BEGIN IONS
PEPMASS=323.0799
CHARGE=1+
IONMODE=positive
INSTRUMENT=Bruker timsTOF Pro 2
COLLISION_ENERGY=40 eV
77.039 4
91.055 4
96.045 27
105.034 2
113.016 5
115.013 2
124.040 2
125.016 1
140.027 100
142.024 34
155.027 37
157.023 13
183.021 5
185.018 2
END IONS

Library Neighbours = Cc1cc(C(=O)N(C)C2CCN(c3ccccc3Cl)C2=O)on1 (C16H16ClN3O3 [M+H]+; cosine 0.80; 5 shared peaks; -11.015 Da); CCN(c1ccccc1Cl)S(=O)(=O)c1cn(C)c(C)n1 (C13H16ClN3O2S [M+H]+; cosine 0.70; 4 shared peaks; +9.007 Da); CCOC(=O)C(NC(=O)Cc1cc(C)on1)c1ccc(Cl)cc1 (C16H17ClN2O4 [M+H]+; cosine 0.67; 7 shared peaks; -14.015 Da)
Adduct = [M+H]+
Neutral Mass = 322.0720
Candidate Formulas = C10H18ClF3N2O2S (-1.0 ppm), C15H15ClN2O4 (+1.8 ppm), C17H6N8 (+3.4 ppm), C9H7F5N8 (+3.9 ppm), C10H15ClF4N2O3 (+5.9 ppm); 86 CHNOPSFCl formulas within 10 ppm
Formula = C15H15ClN2O4
Fragments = 155.027 C8H8ClO+; 140.027 C7H7ClN+; 96.045 C5H6NO+
Diagnostic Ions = 91.055 = benzyl/tropylium, 77.039 = phenyl
Smiles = COC(=O)C(NC(=O)Cc1cc(C)on1)c1ccccc1Cl
Name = methyl 2-(2-chlorophenyl)-2-[2-(5-methyl-1,2-oxazol-3-yl)acetamido]acetate
